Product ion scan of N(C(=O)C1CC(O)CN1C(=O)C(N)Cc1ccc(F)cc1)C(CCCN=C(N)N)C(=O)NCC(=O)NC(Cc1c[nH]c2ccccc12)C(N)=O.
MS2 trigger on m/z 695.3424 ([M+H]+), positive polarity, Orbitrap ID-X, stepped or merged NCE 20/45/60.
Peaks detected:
```
* 68.049 -> 17 <C4H6N+>
* 70.065 -> 71 <C4H8N+>
* 86.060 -> 100 <C4H8NO+>
* 113.071 -> 25 <C5H9N2O+>
* 115.087 -> 16 <C5H11N2O+>
* 138.071 -> 30 <C8H9FN+>
* 159.092 -> 21 <C10H11N2+>
* 253.130 -> 26
```
